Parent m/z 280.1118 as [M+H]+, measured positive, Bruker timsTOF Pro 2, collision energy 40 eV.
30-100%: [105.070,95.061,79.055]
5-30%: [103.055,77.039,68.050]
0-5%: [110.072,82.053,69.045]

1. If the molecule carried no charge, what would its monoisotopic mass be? 279.1041
2. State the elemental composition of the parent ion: C13H18N3O2S+
3. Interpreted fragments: 105.070 C8H9+, 103.055 C8H7+, 95.061 C5H7N2+, 79.055 C6H7+, 77.039 C6H5+
4. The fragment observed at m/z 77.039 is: C6H5+
5. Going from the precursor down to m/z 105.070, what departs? C5H9N3O2S
6. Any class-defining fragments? 77.039 = phenyl
7. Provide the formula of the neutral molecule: C13H17N3O2S
8. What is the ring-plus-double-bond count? 7
9. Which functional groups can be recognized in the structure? sulfonamide; benzene ring; pyrazole
10. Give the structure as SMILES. CCc1ccccc1S(=O)(=O)NCCc1cn[nH]c1
